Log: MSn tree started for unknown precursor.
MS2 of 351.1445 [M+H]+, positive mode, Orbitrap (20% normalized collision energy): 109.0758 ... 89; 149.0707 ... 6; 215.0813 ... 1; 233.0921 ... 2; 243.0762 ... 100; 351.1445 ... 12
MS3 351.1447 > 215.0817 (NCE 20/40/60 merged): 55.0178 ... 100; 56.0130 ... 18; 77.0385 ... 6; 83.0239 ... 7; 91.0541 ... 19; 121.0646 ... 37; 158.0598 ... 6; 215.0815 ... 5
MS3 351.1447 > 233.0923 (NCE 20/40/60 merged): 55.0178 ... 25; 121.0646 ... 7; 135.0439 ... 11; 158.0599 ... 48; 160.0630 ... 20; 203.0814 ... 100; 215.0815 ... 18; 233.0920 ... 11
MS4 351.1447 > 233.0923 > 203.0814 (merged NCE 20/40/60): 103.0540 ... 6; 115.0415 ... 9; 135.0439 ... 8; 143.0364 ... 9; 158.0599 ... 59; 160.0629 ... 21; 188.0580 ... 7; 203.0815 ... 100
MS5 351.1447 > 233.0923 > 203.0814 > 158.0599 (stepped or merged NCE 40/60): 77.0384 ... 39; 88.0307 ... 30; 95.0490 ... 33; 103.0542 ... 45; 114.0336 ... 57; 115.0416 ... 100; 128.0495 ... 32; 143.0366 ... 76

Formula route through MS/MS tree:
C19H19N4O3+ -(C7H8N2O)-> C12H11N2O2+
Neutral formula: C19H18N4O3. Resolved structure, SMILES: COc1ccc(-c2cc(=O)n(CC(=O)Nc3cccc(C)n3)cn2)cc1.
